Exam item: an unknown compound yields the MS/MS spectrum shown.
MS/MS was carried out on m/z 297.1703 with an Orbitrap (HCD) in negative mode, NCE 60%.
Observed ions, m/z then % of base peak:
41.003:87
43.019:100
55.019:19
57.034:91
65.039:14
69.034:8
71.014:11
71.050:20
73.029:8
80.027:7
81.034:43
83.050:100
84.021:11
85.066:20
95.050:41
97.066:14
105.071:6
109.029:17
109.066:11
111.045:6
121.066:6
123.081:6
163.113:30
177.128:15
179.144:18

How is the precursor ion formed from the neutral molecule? [M-H]-. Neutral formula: C16H26O5. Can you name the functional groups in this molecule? carboxylic acid; alcohol. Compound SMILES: CC(O)CCCC=CC1CC(O)CC1C(O)C=CC(=O)O. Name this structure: 4-Epi-7-epi-brefeldin A seco-acid.
